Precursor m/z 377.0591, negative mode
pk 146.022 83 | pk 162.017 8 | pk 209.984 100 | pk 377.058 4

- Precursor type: [M-H]-
- Enter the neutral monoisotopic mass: 378.0661
- Elemental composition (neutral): C15H14F4N2O3S
- What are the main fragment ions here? 209.984 C6H3F3NO2S-, 146.022 C6H3F3N-
- Which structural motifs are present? methoxy, sulfonamide, benzene ring, pyridine, trifluoromethyl, aryl fluoride
- Elucidated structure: c1cc(S(=O)(=O)NC(COC)c2ccc(F)cc2)cnc1C(F)(F)F
- Instrument: Bruker timsTOF Pro 2
- Which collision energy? 40 eV
- Collision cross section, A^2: 175.5
